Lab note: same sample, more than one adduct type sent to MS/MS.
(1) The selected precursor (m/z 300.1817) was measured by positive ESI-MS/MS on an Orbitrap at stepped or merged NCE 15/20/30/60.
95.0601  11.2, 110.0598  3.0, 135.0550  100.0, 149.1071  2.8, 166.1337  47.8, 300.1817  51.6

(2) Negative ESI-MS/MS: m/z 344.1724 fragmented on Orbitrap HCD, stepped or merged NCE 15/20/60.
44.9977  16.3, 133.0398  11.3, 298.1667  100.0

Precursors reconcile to 299.1744 from 300.1817 as [M+H]+, 299.1742 from 344.1724 as [M+HCOO]-.
formula	C16H21N5O
fragments	from the [M+HCOO]- precursor, 298.1667 C16H20N5O-
smiles	Cc1cc(NC(=O)N2CCC(Cc3cnn(C)c3)C2)ccn1
